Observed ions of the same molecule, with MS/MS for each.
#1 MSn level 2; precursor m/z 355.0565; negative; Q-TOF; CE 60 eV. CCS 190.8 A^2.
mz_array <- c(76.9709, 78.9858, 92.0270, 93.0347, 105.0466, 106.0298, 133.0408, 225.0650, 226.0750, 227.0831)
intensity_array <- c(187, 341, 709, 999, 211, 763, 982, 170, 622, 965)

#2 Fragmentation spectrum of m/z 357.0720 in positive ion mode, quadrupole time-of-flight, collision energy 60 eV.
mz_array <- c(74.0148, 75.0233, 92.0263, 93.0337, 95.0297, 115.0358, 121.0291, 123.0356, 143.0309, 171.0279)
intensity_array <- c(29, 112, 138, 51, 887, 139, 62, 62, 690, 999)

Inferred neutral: 356.0638 from 355.0565 as [M-H]-, 356.0647 from 357.0720 as [M+H]+
{"formula": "C15H14F2N2O4S", "fragments": "from the [M-H]- precursor, 227.0831 C13H11N2O2-, 133.0408 C7H5N2O-, 106.0298 C6H4NO-, 93.0347 C6H5O-, 92.0270 C6H4O-", "smiles": "CS(=O)(=O)Nc1ccc(NC(=O)c2cccc(OC(F)F)c2)cc1"}
